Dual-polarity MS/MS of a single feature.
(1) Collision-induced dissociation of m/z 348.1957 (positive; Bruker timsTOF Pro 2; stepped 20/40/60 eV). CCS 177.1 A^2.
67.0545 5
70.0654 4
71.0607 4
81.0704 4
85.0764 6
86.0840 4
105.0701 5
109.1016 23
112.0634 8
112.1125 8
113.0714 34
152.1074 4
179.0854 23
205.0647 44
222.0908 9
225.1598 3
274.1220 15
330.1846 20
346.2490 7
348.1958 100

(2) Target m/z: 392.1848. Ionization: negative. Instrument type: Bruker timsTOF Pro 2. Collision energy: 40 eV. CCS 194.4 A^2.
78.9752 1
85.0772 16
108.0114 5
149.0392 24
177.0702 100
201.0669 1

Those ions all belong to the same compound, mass 347.1884 from 348.1957 as [M+H]+, 347.1866 from 392.1848 as [M+HCOO]-.
Question: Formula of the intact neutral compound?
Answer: C15H29N3O4S
Question: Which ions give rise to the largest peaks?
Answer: from the [M+HCOO]- precursor, 177.0702 C6H13N2O2S-; 149.0392 C4H9N2O2S-; 108.0114 C2H6NO2S-; 85.0772 C4H9N2-
Question: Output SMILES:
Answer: C(=O)(NC1CC(C)(C)OC1(C)C)N1CCN(S(=O)(=O)CC)CC1
